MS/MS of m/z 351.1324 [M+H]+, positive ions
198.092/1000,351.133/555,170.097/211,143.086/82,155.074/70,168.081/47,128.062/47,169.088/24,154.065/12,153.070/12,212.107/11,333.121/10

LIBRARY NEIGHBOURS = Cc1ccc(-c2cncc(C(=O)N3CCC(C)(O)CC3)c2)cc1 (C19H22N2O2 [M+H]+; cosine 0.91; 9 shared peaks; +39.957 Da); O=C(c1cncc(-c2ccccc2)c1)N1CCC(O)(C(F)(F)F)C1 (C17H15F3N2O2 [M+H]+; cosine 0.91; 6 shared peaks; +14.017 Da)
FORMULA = C18H17F3N2O2
SMILES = c1(C)ccc(-c2cncc(C(=O)N3CCC(O)(C(F)(F)F)C3)c2)cc1
INSTRUMENT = Bruker timsTOF Pro 2
COLLISION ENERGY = 40 eV
CCS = 185.9
